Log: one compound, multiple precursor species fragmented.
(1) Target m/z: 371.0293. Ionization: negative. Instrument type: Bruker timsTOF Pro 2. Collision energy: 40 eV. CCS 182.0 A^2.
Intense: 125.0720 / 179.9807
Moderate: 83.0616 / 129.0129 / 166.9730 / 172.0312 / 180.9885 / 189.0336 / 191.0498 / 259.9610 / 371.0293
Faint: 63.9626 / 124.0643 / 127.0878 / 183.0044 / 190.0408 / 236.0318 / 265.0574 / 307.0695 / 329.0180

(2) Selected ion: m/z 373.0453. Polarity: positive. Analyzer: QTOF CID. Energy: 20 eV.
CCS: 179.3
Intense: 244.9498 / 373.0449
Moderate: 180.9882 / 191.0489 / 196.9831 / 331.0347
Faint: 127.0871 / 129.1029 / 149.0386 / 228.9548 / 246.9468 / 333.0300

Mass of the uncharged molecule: 372.0366 from 371.0293 as [M-H]-; 372.0380 from 373.0453 as [M+H]+.
- Which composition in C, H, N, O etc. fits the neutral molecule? C15H17ClN2O3S2
- Give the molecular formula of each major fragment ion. from the [M+H]+ precursor, 331.0347 C13H16ClN2O2S2+, 244.9498 C9H6ClO2S2+, 228.9548 C9H6ClOS2+
- Connectivity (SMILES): C1CN(C(C)=O)CC1NS(=O)(=O)c1c(C)sc2ccc(Cl)cc12
